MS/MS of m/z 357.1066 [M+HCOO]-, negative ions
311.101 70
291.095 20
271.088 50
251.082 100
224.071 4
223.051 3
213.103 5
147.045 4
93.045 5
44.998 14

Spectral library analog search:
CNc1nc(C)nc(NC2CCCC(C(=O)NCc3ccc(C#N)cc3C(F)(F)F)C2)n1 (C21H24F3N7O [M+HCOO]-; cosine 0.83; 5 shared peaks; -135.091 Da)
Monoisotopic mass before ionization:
312.1086
Formulas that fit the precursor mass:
C15H15F3N2O2 (-0.5 ppm), C13H26ClO2PS (+1.4 ppm), C13H20N4OS2 (+1.7 ppm), C17H19ClF2O (-2.7 ppm), C18H17FN2S (-4.0 ppm); 29 CHNOPSFCl formulas within 5 ppm
Which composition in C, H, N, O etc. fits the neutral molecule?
C15H15F3N2O2
Which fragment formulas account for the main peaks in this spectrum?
311.101 C15H14F3N2O2-; 291.095 C15H13F2N2O2-; 271.088 C15H12FN2O2-; 251.082 C15H11N2O2-; 224.071 C14H10NO2-; 213.103 C13H13N2O-; 147.045 C9H7O2-; 93.045 C5H5N2-
In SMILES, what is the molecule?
N#CCCCNC(=O)C1Cc2ccccc2OC1C(F)(F)F
Identify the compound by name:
rac-(2R,3R)-N-(3-cyanopropyl)-2-(trifluoromethyl)-3,4-dihydro-2H-1-benzopyran-3-carboxamide
Instrument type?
Orbitrap ID-X
Which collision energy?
NCE 20
